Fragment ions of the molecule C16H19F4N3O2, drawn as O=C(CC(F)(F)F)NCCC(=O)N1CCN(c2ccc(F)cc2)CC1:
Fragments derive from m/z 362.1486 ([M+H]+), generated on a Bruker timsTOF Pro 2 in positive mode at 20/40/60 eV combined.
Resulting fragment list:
strong (>30%): 138.0719 [C8H9FN+] 181.1143 182.0431 [C6H7F3NO2+] 362.1492 [C16H20F4N3O2+]
medium (5-30%): 136.0564 [C5H8F2NO+] 140.0324 [C4H5F3NO+] 235.1249 [C10H17F2N2O2+]
weak (<5%): 111.0053 [C3H2F3O+] 128.0320 [C3H5F3NO+] 154.0477 [C5H7F3NO+] 164.0875 [C10H11FN+] 179.0985 [C10H12FN2+] 192.0827
